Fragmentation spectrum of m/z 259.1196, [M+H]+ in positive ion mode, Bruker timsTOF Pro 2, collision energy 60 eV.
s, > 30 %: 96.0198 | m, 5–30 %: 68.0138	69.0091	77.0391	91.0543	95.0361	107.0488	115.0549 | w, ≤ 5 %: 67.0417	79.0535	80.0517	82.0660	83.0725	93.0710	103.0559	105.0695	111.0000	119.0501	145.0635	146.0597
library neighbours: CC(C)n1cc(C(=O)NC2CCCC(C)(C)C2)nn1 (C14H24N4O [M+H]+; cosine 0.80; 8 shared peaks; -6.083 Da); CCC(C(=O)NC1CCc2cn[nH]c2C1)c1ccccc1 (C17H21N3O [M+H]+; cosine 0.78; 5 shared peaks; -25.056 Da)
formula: C13H14N4O2
precursor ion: C13H15N4O2+
smiles: CC1COc2ccccc2CN1C(=O)c1c[nH]nn1
